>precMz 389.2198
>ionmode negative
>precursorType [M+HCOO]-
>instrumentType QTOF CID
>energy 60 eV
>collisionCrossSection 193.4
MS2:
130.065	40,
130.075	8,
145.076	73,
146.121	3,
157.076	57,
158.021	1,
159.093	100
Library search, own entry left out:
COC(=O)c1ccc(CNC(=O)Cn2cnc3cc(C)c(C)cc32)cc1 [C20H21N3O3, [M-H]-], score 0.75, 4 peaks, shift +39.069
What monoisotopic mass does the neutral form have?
344.2212
Candidate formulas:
C19H28N4O2 (+1.1 ppm), C16H32ClF3N2 (+2.9 ppm), C14H28F4N4O (+4.9 ppm); 23 CHNOPSFCl formulas within 10 ppm
Formula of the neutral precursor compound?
C19H28N4O2
Predicted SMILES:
Cc1cc2ncn(CC(=O)NCC(C)(C)N3CCOCC3)c2cc1C
